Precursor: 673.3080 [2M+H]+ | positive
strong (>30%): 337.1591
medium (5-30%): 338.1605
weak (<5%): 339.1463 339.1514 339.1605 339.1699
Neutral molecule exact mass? 336.1508
What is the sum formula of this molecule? C17H24N2O3S
MS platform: Bruker timsTOF Pro 2
Which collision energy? 20 eV
Collision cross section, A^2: 237.5
